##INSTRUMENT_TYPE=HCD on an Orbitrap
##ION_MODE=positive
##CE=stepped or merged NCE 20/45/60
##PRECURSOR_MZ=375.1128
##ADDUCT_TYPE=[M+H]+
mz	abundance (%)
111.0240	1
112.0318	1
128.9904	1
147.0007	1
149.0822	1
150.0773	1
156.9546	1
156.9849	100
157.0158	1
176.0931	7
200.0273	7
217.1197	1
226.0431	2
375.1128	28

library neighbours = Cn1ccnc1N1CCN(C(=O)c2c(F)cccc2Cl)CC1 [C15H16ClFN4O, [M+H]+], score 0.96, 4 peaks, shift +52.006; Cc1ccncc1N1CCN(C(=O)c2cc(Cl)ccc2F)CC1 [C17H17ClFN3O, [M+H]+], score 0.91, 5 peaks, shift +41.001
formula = C17H16ClFN6O
smiles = Cn1cnc2c(N3CCN(C(=O)c4ccc(Cl)cc4F)CC3)ncnc21
